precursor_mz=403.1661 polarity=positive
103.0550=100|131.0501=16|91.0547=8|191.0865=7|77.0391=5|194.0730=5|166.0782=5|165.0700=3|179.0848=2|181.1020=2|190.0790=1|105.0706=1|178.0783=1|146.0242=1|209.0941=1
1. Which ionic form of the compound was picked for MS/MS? [M+H]+
2. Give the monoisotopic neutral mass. 402.1580
3. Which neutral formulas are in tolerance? C25H18N6 (-1.2 ppm), C24H22N2O4 (+2.2 ppm), C9H20F6N8O3 (+6.4 ppm); 138 CHNOPSFCl formulas within 10 ppm
4. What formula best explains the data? C24H22N2O4
5. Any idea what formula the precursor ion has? C24H23N2O4+
6. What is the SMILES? O=C(O)CNC(=O)c1ccc(NC(=O)c2ccccc2CCc2ccccc2)cc1
7. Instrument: Bruker timsTOF Pro 2
8. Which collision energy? 60 eV
9. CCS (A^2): 204.5
